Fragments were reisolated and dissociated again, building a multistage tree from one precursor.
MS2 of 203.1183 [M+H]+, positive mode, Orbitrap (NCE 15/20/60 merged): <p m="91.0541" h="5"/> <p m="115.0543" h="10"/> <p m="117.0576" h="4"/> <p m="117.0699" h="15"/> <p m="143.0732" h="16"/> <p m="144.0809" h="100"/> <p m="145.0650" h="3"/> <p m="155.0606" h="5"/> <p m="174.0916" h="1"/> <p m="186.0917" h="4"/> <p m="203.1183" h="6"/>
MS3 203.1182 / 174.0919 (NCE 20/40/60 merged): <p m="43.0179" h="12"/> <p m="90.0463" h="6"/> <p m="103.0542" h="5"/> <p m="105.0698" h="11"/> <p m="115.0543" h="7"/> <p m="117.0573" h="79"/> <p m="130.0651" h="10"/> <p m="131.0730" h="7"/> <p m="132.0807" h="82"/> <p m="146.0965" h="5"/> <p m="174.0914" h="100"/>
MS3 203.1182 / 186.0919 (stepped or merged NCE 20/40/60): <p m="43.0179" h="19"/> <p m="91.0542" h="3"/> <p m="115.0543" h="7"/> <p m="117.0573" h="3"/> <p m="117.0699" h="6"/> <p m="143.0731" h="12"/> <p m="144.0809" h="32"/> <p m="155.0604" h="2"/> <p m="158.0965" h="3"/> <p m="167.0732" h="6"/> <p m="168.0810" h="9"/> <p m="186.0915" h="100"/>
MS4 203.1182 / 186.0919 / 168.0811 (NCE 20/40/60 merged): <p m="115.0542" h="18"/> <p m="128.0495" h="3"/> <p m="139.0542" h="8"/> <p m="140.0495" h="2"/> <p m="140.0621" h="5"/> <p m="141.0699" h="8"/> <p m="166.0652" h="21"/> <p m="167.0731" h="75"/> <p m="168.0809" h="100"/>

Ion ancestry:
C12H15N2O+, minus CH3N gives C11H12NO+
C12H15N2O+, minus H3N gives C12H12NO+, minus H2O gives C12H10N+
Formula: C12H14N2O
Class: Organoheterocyclic compounds > Indoles and derivatives > Indoles
Name: N-Acetyltryptamine
Smiles: CC(=O)NCCc1c[nH]c2ccccc12
